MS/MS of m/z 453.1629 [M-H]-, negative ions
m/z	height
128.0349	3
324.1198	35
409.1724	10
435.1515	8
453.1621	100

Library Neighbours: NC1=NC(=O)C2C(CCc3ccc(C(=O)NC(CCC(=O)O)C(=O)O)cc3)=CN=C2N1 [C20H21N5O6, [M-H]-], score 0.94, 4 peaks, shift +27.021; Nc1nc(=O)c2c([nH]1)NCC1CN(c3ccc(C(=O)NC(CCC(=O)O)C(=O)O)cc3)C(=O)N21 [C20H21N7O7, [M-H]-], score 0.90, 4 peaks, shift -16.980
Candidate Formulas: C16H30ClF3N2O7 (+1.8 ppm), C20H22N8O5 (-2.5 ppm), C26H20F2N6 (-3.5 ppm), C24H27F4O2P (+3.7 ppm); 128 CHNOPSFCl formulas within 5 ppm
Formula: C20H22N8O5
Fragments: 435.1515 C20H19N8O4-, 409.1724 C19H21N8O3-, 128.0349 C5H6NO3-
Class: Organic acids and derivatives > Carboxylic acids and derivatives > Amino acids, peptides, and analogues
Groups: carboxylic acid, amide, aniline nitrogen, benzene ring, pyrimidine
Smiles: CN(Cc1cnc2nc(N)nc(N)c2n1)c1ccc(C(=O)NC(CCC(=O)O)C(=O)O)cc1
Name: methotrexate
Instrument: Orbitrap ID-X
Collision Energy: NCE 20
